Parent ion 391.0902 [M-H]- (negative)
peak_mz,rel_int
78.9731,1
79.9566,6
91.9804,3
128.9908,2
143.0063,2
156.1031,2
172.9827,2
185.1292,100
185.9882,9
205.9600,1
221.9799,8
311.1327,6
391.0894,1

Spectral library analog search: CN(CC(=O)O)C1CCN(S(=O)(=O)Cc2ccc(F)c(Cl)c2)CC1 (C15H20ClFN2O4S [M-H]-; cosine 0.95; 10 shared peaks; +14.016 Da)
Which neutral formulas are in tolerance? C16H22ClFN2O4S (+0.5 ppm), C15H14F2N8OS (-1.2 ppm), C18H18F5O2P (+2.6 ppm); 190 CHNOPSFCl formulas within 10 ppm
Which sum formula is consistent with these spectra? C16H22ClFN2O4S
Fragment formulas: 221.9799 C7H6ClFNO2S-, 185.1292 C9H17N2O2-, 79.9566 O3S-
SMILES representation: c1(Cl)cc(CS(=O)(=O)N2CCC(N(CC)CC(=O)O)CC2)ccc1F
Instrument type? Bruker timsTOF Pro 2
CE: 40 eV
Collision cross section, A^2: 202.8
